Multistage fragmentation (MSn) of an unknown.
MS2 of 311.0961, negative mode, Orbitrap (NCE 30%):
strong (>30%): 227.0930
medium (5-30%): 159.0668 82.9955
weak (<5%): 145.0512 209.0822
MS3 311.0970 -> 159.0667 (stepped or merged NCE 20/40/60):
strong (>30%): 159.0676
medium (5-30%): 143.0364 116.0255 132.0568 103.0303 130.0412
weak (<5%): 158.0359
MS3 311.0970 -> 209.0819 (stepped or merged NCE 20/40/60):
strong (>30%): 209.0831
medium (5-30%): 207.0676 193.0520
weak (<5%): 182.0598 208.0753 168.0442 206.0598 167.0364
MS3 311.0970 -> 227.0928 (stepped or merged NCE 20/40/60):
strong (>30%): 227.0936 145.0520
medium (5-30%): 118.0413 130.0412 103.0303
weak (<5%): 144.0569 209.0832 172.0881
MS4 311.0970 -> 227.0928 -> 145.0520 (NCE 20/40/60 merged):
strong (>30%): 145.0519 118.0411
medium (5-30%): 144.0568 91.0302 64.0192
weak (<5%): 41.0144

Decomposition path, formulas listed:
C16H15N4OS- -(C8H8OS)-> C8H7N4-
C16H15N4OS- -(C4H6OS)-> C12H9N4-
C16H15N4OS- -(C4H4S)-> C12H11N4O- -(C5H6O)-> C7H5N4-
Adduct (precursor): [M-H]-. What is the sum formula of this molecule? C16H16N4OS. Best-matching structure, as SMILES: c12cccnc1ncnc2NCC(O)(c1cccs1)C1CC1.
